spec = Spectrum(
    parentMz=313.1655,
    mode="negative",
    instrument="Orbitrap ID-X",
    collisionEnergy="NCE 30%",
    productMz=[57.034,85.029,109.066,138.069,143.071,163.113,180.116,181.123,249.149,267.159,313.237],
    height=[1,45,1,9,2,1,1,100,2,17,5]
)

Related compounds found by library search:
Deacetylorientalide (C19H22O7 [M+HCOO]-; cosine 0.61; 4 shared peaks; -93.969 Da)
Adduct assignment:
[M+HCOO]-
So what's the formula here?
C15H24O4
Fragmentation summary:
267.159 C15H23O4-, 181.123 C11H17O2-, 85.029 C4H5O2-
Annotated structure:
CC(C)C(=O)C1(C(C)CC(=O)O)CCC(C)C(=O)C1
Identify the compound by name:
Acoric acid
In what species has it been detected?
Solanum lycopersicum
